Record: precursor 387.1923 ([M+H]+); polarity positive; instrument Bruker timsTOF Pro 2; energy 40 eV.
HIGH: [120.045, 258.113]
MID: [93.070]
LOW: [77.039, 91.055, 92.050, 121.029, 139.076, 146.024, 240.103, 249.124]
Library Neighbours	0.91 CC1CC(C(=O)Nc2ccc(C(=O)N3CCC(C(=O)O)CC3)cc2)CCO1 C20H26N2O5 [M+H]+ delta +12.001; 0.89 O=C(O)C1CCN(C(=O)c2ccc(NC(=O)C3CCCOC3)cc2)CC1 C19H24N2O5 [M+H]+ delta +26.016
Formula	C21H26N2O5
Precursor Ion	C21H27N2O5+
Fragments	258.113 C15H16NO3+, 120.045 C7H6NO+, 93.070 C7H9+
Smiles	O=C(O)C1CCN(C(=O)c2ccc(NC(=O)C3CC34CCOCC4)cc2)CC1
Name	1-(4-{6-oxaspiro[2.5]octane-1-amido}benzoyl)piperidine-4-carboxylic acid
